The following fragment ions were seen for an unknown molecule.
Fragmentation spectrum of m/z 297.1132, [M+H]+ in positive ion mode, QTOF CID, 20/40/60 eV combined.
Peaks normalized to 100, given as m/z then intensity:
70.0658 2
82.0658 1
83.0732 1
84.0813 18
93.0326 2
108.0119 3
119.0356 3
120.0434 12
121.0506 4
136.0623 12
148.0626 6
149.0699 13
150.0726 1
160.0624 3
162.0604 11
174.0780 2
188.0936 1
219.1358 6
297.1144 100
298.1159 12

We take [M+H]+, so the intact neutral weighs 297.1132 - 1.0073 = 296.1059 Da.
Mass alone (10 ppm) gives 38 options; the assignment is C11H16N6O2S, error +1.3 ppm, RDBE 7.
Identify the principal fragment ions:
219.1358 C10H15N6+, loss of CH2O2S
162.0604 C6H12NO2S+, loss of C5H5N5
148.0626 C6H6N5+, loss of C5H11NO2S
136.0623 C5H6N5+, loss of C6H11NO2S; protonated adenine
119.0356 C5H3N4+, loss of C6H14N2O2S
84.0813 C5H10N+, loss of C6H7N5O2S
Observed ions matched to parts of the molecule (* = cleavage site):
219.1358 *N1CCCC1CNc1ncnc2nc[nH]c12
162.0604 *CC1CCCN1S(C)(=O)=O
148.0626 *CNc1ncnc2nc[nH]c12
136.0623 *Nc1ncnc2nc[nH]c12
Conclusion: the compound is CS(=O)(=O)N1CCCC1CNc1ncnc2nc[nH]c12, formula C11H16N6O2S.
